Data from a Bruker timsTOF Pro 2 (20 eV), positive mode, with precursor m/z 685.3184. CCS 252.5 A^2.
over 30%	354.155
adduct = [2M+Na]+
formula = C16H21N5O3
fragments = 354.155 C16H21N5NaO3+
